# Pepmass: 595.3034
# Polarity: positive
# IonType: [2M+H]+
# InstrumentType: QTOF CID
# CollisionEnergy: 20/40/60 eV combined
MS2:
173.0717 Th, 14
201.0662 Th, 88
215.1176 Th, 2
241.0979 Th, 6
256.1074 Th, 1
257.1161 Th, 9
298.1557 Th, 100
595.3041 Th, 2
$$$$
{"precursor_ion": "C34H39N6O4+", "fragments": "298.1557 C17H20N3O2+, 241.0979 C14H13N2O2+, 201.0662 C11H9N2O2+, 173.0717 C10H9N2O+", "formula": "C17H19N3O2", "groups": "amide; benzene ring; imidazole", "smiles": "C=CCN(CC=C)C(=O)c1cccc(-n2c(C)c[nH]c2=O)c1"}
